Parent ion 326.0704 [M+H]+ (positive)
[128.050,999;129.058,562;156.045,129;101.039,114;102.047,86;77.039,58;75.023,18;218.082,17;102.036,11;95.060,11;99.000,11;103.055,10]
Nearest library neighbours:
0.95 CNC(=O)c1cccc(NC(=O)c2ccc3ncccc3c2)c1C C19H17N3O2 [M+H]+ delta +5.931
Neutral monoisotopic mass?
325.0618
Anyone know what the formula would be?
C17H12ClN3O2
Product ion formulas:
156.045 C10H6NO+, 129.058 C9H7N+, 128.050 C9H6N+
Which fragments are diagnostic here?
77.039 = phenyl
Compute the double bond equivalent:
13
Present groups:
amide, benzene ring, pyridine, aryl chloride
Can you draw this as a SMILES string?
NC(=O)c1cc(NC(=O)c2cccc3ncccc23)ccc1Cl
Instrument:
Bruker timsTOF Pro 2
CE:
60 eV
CCS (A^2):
168.9
